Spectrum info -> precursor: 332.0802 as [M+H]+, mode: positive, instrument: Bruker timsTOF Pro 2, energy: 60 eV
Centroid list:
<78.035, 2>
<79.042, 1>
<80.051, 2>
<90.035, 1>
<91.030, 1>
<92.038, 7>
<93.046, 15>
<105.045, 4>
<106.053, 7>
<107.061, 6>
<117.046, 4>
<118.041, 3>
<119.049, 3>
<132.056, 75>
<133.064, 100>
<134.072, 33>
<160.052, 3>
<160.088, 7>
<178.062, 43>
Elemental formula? C16H14ClN3O3. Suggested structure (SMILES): Cn1cnc2cc(C(=O)OCCOc3ccc(Cl)cc3)cnc21.
